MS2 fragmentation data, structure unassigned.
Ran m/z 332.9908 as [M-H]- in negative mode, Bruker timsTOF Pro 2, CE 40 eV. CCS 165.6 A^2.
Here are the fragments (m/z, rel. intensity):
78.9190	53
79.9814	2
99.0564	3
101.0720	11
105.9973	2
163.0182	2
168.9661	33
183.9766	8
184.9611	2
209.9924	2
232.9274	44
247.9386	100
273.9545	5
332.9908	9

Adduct [M-H]- -> M = 332.9908 + 1.0073 = 333.9981 Da
Allowing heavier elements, C11H15BrN2O3S fits at -1.8 ppm (RDBE 5).
Given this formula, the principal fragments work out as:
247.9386 C7H7BrNO2S-, loss of C4H7NO
232.9274 C7H6BrO2S-, loss of C4H8N2O
168.9661 C7H6Br-, loss of C4H8N2O3S
101.0720 C4H9N2O-, loss of C7H5BrO2S
78.9190 Br-, loss of C11H14N2O3S; bromide
Substructure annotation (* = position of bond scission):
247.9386 *NS(=O)(=O)c1ccc(Br)cc1C
232.9274 *S(=O)(=O)c1ccc(Br)cc1C
168.9661 *c1ccc(Br)cc1C
101.0720 *NC(C)C(=O)NC
Annotation: CNC(=O)C(C)NS(=O)(=O)c1ccc(Br)cc1C, C11H15BrN2O3S
